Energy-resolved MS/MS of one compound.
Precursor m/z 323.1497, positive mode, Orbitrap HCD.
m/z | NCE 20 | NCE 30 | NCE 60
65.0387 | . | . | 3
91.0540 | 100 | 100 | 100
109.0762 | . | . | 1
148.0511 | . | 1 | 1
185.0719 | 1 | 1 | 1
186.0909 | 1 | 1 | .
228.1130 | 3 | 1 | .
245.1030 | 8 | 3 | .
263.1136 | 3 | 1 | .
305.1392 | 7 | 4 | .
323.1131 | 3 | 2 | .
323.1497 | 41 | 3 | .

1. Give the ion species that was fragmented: [M+H]+
2. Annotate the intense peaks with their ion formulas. 91.0540 C7H7+
3. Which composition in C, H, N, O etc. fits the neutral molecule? C18H18N4O2
4. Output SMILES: O=C1CC(Cn2ccn3nccc3c2=O)CN1Cc1ccccc1
